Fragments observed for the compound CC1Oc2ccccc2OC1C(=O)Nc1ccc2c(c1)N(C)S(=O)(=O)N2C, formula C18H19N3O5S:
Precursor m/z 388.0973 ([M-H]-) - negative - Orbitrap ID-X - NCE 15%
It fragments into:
m/z 324.134:100|149.023:40|121.028:12|388.095:6|148.087:5|108.021:4|109.029:3|175.039:2
